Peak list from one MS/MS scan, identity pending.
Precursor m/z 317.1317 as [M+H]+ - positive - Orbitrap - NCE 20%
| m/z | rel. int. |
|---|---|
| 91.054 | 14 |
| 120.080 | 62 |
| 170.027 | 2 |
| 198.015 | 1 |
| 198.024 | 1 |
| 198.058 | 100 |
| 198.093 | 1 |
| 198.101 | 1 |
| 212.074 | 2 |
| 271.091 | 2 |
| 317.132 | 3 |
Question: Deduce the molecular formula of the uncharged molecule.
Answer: C17H20N2O2S
Question: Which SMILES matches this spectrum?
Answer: c1(CN2CCc3c(sc(N)c3C(=O)OCC)C2)ccccc1
Question: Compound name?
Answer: Tinoridine
